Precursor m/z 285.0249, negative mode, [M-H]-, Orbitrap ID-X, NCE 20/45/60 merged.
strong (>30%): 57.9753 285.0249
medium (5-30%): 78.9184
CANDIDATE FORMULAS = C7H15ClN4O2S2 (-1.1 ppm), C8H10F3N2O4P (-3.0 ppm), C15H11ClN2S (-3.4 ppm); 25 CHNOPSFCl formulas within 5 ppm
FORMULA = C15H11ClN2S
SMILES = S=c1[nH]cc(-c2ccccc2)n1-c1cccc(Cl)c1
NAME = 1-(3-chlorophenyl)-5-phenyl-1H-imidazole-2-thiol
